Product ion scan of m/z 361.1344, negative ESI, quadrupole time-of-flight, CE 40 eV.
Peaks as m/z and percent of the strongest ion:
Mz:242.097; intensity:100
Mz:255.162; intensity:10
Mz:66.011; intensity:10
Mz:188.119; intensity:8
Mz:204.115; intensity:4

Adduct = [M-H]-
Formula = C17H22N4O3S
Precursor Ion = C17H21N4O3S-
Fragments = 242.097 C10H16N3O2S-, 66.011 C2N3-
Rdbe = 9
Smiles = O=C(CS(=O)(=O)c1nc(CCC2CCCC2)n[nH]1)Nc1ccccc1
